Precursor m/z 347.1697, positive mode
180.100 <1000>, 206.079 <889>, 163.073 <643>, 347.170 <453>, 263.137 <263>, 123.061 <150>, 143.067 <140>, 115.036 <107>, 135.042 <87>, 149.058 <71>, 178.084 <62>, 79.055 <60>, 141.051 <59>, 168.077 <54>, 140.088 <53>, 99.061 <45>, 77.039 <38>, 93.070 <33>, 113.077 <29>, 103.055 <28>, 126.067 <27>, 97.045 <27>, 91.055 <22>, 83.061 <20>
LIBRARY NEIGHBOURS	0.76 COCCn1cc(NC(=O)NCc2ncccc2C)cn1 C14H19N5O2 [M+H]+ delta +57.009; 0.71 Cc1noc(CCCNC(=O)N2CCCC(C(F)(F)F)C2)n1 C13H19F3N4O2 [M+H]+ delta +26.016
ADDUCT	[M+H]+
NEUTRAL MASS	346.1617
FORMULA	C15H21F3N4O2
GROUPS	urea; pyrrolidine; trifluoromethyl
SMILES	CCC(NC(=O)N1CC2CCCC2(C(F)(F)F)C1)c1noc(C)n1
INSTRUMENT	Bruker timsTOF Pro 2
COLLISION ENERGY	20/40/60 eV combined
CCS	176.7
